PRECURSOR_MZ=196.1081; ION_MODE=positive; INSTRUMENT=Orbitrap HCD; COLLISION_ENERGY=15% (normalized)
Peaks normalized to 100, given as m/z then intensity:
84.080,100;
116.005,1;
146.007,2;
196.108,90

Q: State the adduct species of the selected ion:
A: [M+H]+
Q: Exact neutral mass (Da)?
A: 195.1008
Q: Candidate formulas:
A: C9H13N3O2 (+0.2 ppm)
Q: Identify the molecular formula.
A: C9H13N3O2
Q: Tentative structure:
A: O=C(O)c1ccn(C2CCCNC2)n1
